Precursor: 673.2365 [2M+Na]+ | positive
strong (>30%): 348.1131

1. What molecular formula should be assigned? C15H17F2N3O3
2. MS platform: Bruker timsTOF Pro 2
3. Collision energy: 20 eV
4. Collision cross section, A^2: 243.8
